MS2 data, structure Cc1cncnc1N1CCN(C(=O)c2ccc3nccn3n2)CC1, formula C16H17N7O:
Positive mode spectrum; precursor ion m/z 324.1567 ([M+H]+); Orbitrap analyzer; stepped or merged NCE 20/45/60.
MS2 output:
>30% at m/z 324.1564.
5-30% at m/z 81.0445 / 109.0759 / 118.0398 / 136.0868 / 146.0347 / 162.1024 / 163.0977 / 164.0453 / 189.0769 / 205.1082 / 215.0926.
<5% at m/z 145.0507 / 152.0816.
